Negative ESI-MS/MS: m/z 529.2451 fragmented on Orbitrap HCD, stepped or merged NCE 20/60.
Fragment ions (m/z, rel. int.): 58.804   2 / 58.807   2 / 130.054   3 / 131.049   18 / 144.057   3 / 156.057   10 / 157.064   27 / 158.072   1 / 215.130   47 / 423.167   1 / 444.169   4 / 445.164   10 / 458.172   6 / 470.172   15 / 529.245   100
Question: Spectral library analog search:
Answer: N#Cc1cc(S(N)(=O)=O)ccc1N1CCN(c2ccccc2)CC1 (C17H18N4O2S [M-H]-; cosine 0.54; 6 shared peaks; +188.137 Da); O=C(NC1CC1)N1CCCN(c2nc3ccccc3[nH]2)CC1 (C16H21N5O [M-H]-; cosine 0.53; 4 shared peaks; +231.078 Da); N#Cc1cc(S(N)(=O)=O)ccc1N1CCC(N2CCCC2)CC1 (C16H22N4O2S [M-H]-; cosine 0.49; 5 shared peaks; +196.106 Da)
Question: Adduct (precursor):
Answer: [M-H]-
Question: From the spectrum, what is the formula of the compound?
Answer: C31H30N8O
Question: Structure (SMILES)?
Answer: c1(-n2c(=O)c3cnc(Nc4ccc(N5CCN(C)CC5)cc4)nc3n3c4ccccc4nc23)c(C)cccc1C
Question: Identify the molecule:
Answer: Lck Inhibitor
